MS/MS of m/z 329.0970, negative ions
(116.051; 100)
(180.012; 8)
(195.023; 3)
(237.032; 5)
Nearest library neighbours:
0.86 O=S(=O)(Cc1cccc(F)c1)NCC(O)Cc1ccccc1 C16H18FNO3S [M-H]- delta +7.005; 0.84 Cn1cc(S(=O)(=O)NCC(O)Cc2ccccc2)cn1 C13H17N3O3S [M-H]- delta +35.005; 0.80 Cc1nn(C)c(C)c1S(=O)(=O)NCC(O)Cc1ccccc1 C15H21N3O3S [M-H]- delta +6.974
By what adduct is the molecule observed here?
[M-H]-
Give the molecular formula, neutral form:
C17H18N2O3S
What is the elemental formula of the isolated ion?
C17H17N2O3S-
Peak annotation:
180.012 C8H6NO2S-; 116.051 C8H6N-
List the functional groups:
alcohol, nitrile, sulfonamide, benzene ring
What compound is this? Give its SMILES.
N#Cc1cccc(CS(=O)(=O)NCC(O)Cc2ccccc2)c1
Instrument:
Bruker timsTOF Pro 2
CE:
40 eV
Collision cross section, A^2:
184.6
